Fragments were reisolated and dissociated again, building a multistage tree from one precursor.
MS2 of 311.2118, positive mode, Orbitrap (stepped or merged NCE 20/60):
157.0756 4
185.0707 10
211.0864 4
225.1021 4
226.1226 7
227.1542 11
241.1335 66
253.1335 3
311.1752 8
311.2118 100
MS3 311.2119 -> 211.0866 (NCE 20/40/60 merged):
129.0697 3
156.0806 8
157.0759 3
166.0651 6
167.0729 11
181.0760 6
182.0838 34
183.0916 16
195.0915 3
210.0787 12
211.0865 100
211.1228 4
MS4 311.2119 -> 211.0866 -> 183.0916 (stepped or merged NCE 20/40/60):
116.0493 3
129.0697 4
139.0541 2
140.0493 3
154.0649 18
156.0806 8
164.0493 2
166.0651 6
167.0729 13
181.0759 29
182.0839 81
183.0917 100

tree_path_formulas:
C20H27N2O+ -(C7H16)-> C13H11N2O+ -(CO)-> C12H11N2+
1. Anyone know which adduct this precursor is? [M+H]+
2. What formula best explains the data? C20H26N2O
3. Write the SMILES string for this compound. CC1(C)CC(=O)c2c(nc3ccccc3c2NCCCCC)C1
